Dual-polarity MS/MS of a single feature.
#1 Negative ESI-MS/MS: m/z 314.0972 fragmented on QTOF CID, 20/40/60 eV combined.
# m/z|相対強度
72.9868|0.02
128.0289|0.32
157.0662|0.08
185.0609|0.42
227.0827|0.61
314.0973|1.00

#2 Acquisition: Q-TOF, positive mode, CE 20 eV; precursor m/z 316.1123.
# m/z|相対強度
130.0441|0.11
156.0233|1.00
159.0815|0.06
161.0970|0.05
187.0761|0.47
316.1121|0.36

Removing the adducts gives 315.1045 from 314.0972 as [M-H]-; 315.1050 from 316.1123 as [M+H]+.
Formula: C16H17N3O2S
Main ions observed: from the [M-H]- precursor, 185.0609 C12H9O2-; 157.0662 C11H9O-; 128.0289 C4H6N3S-
2D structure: CCc1nnc(NC(=O)Cc2coc3cc(C)cc(C)c23)s1
Give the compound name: 2-(4,6-dimethyl-1-benzofuran-3-yl)-N-(5-ethyl-1,3,4-thiadiazol-2-yl)acetamide
